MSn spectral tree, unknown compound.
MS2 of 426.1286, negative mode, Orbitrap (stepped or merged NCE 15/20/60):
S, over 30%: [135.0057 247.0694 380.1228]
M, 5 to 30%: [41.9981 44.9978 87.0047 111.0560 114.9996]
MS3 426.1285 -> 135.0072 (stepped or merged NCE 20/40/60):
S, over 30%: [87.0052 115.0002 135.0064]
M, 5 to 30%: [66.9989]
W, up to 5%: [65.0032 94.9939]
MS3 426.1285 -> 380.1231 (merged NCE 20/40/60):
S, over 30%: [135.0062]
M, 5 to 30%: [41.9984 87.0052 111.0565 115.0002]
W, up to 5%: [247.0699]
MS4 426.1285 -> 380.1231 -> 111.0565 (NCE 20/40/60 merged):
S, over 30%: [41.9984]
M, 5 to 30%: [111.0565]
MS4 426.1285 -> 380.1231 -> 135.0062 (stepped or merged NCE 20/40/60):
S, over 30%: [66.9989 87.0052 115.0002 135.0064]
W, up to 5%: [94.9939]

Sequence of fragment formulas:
C19H19F3N3O5- -(C14H17N3O4)-> C5H2F3O-
C19H19F3N3O5- -(CH2O2)-> C18H17F3N3O3- -(C13H10F3NO2)-> C5H7N2O-
C19H19F3N3O5- -(CH2O2)-> C18H17F3N3O3- -(C13H15N3O2)-> C5H2F3O-
Q: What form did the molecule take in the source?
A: [M+HCOO]-
Q: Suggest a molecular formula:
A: C18H18F3N3O3
Q: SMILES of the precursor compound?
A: Cc1ccc(NC(=O)N2CCN(C(=O)c3ccoc3C(F)(F)F)CC2)cc1
